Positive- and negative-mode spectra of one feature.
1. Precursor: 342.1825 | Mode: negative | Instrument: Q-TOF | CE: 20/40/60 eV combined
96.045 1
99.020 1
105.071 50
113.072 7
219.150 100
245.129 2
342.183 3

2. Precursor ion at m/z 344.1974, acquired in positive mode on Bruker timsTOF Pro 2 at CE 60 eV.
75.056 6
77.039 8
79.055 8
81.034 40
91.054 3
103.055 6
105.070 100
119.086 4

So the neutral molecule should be 343.1898 from 342.1825 as [M-H]-, 343.1901 from 344.1974 as [M+H]+.
formula: C19H25N3O3
fragments: from the [M+H]+ precursor, 105.070 C8H9+; 103.055 C8H7+; 81.034 C5H5O+; 79.055 C6H7+; 77.039 C6H5+
name: 2-({[(furan-2-yl)methyl]carbamoyl}amino)-N-[2-methyl-1-(2-methylphenyl)propan-2-yl]acetamide
smiles: c1ccc(CC(C)(C)NC(=O)CNC(=O)NCc2ccco2)c(C)c1
